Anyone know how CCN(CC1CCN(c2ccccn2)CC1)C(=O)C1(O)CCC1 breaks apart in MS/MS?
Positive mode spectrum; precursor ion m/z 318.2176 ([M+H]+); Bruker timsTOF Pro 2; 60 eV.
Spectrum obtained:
Masse 78.0336, Int. 44 (C5H4N+) / Masse 79.0540, Int. 7 (C6H7+) / Masse 80.0496, Int. 7 (C5H6N+) / Masse 95.0604, Int. 15 (C5H7N2+) / Masse 107.0608, Int. 100 (C6H7N2+) / Masse 119.0611, Int. 20 (C7H7N2+) / Masse 121.0764, Int. 45 (C7H9N2+) / Masse 130.0654, Int. 12 (C9H8N+) / Masse 131.0629, Int. 7 / Masse 132.0681, Int. 12 (C8H8N2+) / Masse 133.0762, Int. 15 (C8H9N2+) / Masse 145.0763, Int. 19 (C9H9N2+) / Masse 146.0837, Int. 14 (C9H10N2+) / Masse 147.0919, Int. 25 (C9H11N2+) / Masse 173.1076, Int. 10 (C11H13N2+) / Masse 175.1235, Int. 91 (C11H15N2+)
Ion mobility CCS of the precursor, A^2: 173.9
